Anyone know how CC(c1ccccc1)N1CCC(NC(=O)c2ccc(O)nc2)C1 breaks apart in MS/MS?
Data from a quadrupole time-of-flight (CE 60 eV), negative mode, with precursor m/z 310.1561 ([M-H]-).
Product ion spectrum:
+++ (30-100%)	94.029
++ (5-30%)	163.052,93.022
+ (0-5%)	149.034,119.023,163.058,93.031,118.029
Ion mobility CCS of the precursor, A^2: 189.2
